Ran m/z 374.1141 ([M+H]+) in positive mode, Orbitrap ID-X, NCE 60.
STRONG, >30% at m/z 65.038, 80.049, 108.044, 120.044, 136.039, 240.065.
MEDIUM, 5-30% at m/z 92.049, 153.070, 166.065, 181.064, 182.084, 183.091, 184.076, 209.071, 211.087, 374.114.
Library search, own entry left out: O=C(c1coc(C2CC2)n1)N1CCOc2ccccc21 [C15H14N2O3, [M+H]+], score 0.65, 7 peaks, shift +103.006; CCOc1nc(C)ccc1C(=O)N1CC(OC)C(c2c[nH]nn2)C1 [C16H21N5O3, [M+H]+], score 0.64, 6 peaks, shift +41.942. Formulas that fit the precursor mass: C21H15N3O4 (+1.5 ppm), C13H25ClNO7P (+3.0 ppm), C15H17F2N3O6 (-4.6 ppm); 58 CHNOPSFCl formulas within 5 ppm. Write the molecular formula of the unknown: C21H15N3O4. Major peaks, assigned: 65.038 C5H5+. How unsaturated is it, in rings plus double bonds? 16. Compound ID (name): Deferasirox. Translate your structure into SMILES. O=C(O)c1ccc(-n2nc(-c3ccccc3O)nc2-c2ccccc2O)cc1.
